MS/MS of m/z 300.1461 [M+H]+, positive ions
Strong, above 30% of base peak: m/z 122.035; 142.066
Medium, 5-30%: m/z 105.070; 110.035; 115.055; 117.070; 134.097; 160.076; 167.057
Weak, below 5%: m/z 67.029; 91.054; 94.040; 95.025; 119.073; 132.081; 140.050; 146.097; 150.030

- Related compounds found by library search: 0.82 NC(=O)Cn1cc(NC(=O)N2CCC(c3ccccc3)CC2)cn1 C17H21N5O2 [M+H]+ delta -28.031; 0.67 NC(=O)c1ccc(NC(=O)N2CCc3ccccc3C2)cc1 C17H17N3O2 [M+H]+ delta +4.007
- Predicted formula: C15H17N5O2
- Propose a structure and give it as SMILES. c1(NC(=O)N2CCc3ccccc3C2)cnn(CC(N)=O)c1
- Instrument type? Bruker timsTOF Pro 2
- Which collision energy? 40 eV
- CCS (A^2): 178.8
